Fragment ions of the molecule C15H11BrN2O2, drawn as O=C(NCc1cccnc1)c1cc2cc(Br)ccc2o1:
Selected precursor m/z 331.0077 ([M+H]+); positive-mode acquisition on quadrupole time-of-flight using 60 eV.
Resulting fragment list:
65.039/10
80.050/17 (C5H6N+)
88.031/12 (C7H4+)
92.050/51 (C6H6N+)
93.057/33 (C6H7N+)
107.061/13 (C6H7N2+)
108.044/6
135.056/7 (C7H7N2O+)
166.950/100 (C7H4Br+)
178.066/6
179.073/6
205.076/17 (C14H9N2+)
222.939/33 (C9H4BrO2+)
234.079/6 (C15H10N2O+)
Collision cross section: 177.3
